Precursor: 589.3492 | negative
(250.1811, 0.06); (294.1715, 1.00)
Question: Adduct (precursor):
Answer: [2M-H]-
Question: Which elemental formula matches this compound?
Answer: C16H25NO4
Question: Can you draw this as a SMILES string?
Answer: Cc1cc(C(=O)N(CC(C)C)CC(C)(C)C)oc1C(=O)O
Question: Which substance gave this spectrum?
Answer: 5-[(2,2-dimethylpropyl)(2-methylpropyl)carbamoyl]-3-methylfuran-2-carboxylic acid
Question: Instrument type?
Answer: Bruker timsTOF Pro 2
Question: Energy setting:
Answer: 20 eV
Question: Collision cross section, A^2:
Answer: 244.2
